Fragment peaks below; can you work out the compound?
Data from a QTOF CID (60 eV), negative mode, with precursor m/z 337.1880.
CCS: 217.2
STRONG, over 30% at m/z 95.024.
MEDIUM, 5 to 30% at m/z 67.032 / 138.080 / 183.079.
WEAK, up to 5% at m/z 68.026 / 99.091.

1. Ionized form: [M-H]-
2. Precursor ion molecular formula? C16H25N4O4-
3. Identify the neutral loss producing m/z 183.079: C8H14N2O
4. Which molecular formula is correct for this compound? C16H26N4O4
5. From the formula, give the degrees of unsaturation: 6
6. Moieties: carboxylic acid; tertiary amine; piperazine
7. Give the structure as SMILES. CC(C)Cc1noc(CN2CCN(C3(C(=O)O)CCOC3)CC2)n1
